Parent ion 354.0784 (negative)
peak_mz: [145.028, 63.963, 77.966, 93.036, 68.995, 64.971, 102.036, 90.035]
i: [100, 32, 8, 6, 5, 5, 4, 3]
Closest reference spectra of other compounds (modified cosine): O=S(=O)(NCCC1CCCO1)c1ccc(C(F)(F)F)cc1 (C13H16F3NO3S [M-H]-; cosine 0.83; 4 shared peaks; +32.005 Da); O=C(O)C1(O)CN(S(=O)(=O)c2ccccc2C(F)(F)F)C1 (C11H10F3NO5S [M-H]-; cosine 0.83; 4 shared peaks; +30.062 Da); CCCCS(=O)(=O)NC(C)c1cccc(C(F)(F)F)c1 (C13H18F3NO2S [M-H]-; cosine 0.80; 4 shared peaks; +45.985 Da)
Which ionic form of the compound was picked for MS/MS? [M-H]-
From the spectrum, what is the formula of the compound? C17H16F3NO2S
Q: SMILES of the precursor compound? O=S(=O)(NC(c1ccccc1)C1CC1)c1ccccc1C(F)(F)F
MS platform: Bruker timsTOF Pro 2
Which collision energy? 60 eV
CCS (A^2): 170.9
